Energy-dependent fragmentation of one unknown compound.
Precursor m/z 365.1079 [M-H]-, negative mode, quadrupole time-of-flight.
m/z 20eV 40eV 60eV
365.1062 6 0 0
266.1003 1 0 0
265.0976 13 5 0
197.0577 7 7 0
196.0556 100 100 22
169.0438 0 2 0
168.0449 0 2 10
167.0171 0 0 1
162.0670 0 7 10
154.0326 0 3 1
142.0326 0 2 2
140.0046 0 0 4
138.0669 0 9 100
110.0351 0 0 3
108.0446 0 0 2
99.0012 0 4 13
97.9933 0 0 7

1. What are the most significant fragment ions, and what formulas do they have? 265.0976 C16H13N2O2-; 196.0556 C8H10N3OS-; 99.0012 C3H3N2S-
2. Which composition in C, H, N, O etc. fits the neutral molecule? C19H18N4O2S
3. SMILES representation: O=C(Nc1nccs1)C1CCCN1C(=O)Cc1cnc2ccccc2c1
